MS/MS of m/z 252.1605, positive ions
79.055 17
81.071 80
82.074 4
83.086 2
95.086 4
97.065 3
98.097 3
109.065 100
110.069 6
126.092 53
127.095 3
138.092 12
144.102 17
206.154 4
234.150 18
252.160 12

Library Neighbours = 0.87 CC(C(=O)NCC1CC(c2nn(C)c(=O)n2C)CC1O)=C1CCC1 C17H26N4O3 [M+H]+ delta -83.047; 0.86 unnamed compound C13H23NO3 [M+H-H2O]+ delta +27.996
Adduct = [M+H]+
Candidate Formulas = C11H22FNO4 (-0.3 ppm), C14H21NO3 (+4.3 ppm), C8H22N5O2P (+8.4 ppm); 8 CHNOPSFCl formulas within 10 ppm
Formula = C14H21NO3
Fragments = 234.150 C14H20NO2+; 144.102 C7H14NO2+; 138.092 C8H12NO+; 126.092 C7H12NO+; 109.065 C7H9O+; 95.086 C7H11+; 81.071 C6H9+; 79.055 C6H7+
Rdbe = 5
Name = 2-(cyclopropylmethyl)-3-({spiro[2.3]hexan-5-yl}formamido)propanoic acid
Smiles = O=C(O)C(CNC(=O)C1CC2(CC2)C1)CC1CC1
Instrument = Bruker timsTOF Pro 2
Collision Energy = 20 eV
